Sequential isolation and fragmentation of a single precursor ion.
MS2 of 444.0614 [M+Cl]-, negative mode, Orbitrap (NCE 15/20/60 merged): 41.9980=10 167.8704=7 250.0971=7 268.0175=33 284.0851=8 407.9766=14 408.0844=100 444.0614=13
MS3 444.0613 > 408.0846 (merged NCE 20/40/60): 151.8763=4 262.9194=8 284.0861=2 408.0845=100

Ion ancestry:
C21H19ClN3O2S2- -(ClH)-> C21H18N3O2S2-
Question: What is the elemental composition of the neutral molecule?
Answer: C21H19N3O2S2
Question: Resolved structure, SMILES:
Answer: CC(C)N1C(=O)c2cccnc2Sc2cc(NC(=O)Cc3ccsc3)ccc21
